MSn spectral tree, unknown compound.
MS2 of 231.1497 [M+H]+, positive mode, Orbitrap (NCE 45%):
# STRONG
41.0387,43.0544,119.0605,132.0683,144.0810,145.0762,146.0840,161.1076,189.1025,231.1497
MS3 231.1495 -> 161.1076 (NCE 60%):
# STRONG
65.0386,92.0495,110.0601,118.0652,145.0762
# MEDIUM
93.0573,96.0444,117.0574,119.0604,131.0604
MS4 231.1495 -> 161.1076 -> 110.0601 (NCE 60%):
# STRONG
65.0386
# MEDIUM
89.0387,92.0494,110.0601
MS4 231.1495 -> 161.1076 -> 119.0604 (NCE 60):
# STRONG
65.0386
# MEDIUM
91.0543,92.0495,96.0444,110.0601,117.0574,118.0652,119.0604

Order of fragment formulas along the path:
C14H19N2O+ -(C4H6O)-> C10H13N2+ -(C3H6)-> C7H7N2+
Formula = C14H18N2O
Smiles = CC(C)C(=O)c1c(C(C)C)nn2ccccc12
Name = ibudilast
